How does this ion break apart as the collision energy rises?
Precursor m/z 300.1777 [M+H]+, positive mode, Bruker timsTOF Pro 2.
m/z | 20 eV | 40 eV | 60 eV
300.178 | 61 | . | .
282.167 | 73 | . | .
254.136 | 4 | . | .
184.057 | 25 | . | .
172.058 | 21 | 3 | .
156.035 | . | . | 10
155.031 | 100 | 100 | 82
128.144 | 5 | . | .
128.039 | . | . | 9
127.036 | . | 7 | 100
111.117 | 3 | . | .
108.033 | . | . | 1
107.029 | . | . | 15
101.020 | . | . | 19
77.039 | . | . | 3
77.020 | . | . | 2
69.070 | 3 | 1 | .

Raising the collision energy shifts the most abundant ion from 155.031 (C8H5F2O+) to 127.036 (C7H5F2+).
List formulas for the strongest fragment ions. 282.167 C16H22F2NO+, 184.057 C9H8F2NO+, 172.058 C8H8F2NO+, 155.031 C8H5F2O+, 127.036 C7H5F2+, 107.029 C7H4F+
Which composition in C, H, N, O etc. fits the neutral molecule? C16H23F2NO2
Can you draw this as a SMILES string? CCC(CC)(CCO)CNC(=O)c1cc(C)c(F)cc1F
